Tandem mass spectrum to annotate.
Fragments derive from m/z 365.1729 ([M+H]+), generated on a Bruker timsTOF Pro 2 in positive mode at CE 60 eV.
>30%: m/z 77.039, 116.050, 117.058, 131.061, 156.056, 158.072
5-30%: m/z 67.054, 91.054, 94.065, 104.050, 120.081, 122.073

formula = C19H20N6O2
groups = methoxy, benzene ring, indole
smiles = COCCn1nnc2c1CC(c1nc(-c3cccc4[nH]ccc34)no1)CC2
